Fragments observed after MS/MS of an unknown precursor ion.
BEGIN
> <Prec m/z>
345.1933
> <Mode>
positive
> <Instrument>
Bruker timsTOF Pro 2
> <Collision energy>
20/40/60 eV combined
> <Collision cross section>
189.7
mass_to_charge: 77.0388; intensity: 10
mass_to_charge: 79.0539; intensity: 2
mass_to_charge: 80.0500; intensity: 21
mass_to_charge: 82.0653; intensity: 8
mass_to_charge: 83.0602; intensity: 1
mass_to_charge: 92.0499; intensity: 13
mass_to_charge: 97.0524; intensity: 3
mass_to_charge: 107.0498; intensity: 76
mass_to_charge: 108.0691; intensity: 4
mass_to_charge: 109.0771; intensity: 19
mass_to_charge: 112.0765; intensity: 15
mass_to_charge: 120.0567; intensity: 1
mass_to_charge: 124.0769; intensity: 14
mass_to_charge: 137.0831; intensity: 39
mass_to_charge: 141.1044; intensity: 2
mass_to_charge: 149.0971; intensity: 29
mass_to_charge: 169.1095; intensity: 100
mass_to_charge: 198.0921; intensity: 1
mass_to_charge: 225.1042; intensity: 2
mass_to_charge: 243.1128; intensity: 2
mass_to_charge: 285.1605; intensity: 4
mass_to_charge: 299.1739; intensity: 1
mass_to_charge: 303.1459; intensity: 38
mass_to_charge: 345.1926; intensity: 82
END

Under [M+H]+, neutral M equals 345.1933 - 1.0073 = 344.1860 Da.
Against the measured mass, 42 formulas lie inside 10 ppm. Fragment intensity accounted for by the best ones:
C16H29N2O4P -1.4 ppm, 99%
C18H24N4O3 +3.4 ppm, 100%
C12H25N8O2P +6.4 ppm, 100%
C11H21FN10O2 +7.9 ppm, 100%
Tie-break: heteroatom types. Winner C18H24N4O3 (+3.4 ppm, RDBE 9); runner-up C12H25N8O2P needs more element kinds.
Candidate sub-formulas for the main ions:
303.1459 C15H19N4O3+, loss of propene (C3H6)
169.1095 C7H13N4O+, loss of C11H12O2
149.0971 C10H13O+, loss of C8H12N4O2
137.0831 C6H9N4+, loss of C12H16O3
112.0765 C6H10NO+, loss of C12H15N3O2
107.0498 C7H7O+, loss of C11H18N4O2
80.0500 C5H6N+, loss of C13H19N3O3
Parts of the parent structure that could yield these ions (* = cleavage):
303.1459 *Oc1cccc(CC(=O)N2CC(OC)C(c3c[nH]nn3)C2)c1
169.1095 *N1CC(OC)C(c2c[nH]nn2)C1
149.0971 *Cc1cccc(OC(C)C)c1
137.0831 *C1CN(*)CC1c1c[nH]nn1
The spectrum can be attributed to 1-[(3S,4S)-3-methoxy-4-(1H-1,2,3-triazol-4-yl)pyrrolidin-1-yl]-2-[3-(propan-2-yloxy)phenyl]ethan-1-one, C18H24N4O3, COC1CN(C(=O)Cc2cccc(OC(C)C)c2)CC1c1c[nH]nn1.
